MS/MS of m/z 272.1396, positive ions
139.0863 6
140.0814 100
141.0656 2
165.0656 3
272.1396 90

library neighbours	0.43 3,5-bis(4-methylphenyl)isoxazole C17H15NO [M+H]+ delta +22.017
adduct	[M+H]+
formula	C15H17N3O2
fragments	140.0814 C6H10N3O+
rdbe	9
instrument	Orbitrap ID-X
collision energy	NCE 20
